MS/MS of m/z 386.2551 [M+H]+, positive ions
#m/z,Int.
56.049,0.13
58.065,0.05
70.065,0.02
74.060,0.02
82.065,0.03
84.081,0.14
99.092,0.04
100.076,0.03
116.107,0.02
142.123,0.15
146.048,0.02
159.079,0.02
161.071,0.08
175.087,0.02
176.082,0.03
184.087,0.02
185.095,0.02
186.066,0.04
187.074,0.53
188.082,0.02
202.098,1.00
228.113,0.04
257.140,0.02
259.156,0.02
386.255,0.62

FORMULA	C21H31N5O2
FRAGMENTS	202.098 C11H12N3O+; 187.074 C10H9N3O+; 142.123 C8H16NO+; 84.081 C5H10N+; 56.049 C3H6N+
DIAGNOSTIC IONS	100.076 = methylene-morpholinium
GROUPS	methoxy, tertiary amine, benzene ring, piperazine, morpholine, pyrimidine
SMILES	COc1cccc2ncnc(N3CCN(CC4CN(C(C)C)CCO4)CC3)c12
NAME	5-methoxy-4-(4-{[4-(propan-2-yl)morpholin-2-yl]methyl}piperazin-1-yl)quinazoline
INSTRUMENT	Orbitrap ID-X
COLLISION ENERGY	NCE 20/45/60 merged
